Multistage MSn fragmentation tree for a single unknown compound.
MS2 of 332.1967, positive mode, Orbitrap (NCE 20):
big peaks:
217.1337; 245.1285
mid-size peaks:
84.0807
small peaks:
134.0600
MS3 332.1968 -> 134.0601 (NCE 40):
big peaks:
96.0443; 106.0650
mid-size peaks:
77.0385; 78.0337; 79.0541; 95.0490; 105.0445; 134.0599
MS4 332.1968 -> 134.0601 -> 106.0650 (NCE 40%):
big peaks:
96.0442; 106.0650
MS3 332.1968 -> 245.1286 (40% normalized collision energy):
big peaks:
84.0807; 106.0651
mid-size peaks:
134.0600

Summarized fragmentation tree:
C18H26N3O3+ -(C10H18N2O2)-> C8H8NO+ -(CO)-> C7H8N+
C18H26N3O3+ -(C4H9NO)-> C14H17N2O2+
Ionization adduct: [M+H]+
Identify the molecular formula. C18H25N3O3
In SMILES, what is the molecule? CC(C(=O)N1CCCCC1C(=O)N1CCOCC1)c1cccnc1
